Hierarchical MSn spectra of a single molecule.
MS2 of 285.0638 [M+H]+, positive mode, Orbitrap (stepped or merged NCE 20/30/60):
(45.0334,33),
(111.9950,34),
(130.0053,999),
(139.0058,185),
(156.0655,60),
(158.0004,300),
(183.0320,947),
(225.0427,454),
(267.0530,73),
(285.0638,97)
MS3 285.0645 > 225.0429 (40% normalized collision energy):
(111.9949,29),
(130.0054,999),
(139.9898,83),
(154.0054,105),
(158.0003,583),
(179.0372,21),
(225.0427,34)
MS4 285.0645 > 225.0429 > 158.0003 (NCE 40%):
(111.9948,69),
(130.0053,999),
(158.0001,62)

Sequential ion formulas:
C12H14ClN2O4+ -(C2H4O2)-> C10H10ClN2O2+
- What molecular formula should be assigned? C12H13ClN2O4
- Inferred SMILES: O=C(O)CC1COCCN1C(=O)c1ccc(Cl)cn1
